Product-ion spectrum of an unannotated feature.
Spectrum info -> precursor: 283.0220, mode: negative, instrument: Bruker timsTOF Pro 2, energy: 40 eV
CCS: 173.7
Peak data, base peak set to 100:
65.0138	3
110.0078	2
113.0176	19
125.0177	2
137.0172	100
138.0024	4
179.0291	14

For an [M-H]- ion, the uncharged species has mass 283.0220 + 1.0073 = 284.0293 Da.
formula_candidates=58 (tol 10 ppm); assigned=C11H12N2O3S2; error=+1.2 ppm; rdbe=7
Interpretation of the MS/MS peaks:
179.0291 C8H7N2OS-, loss of C3H4O2S
137.0172 C6H5N2S-, loss of C5H6O3S
Fragments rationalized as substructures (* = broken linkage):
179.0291 *Cc1cc(=O)n2c(C)csc2n1
Formula C11H12N2O3S2 - structure Cc1csc2nc(CSC(C)C(=O)O)cc(=O)n12.
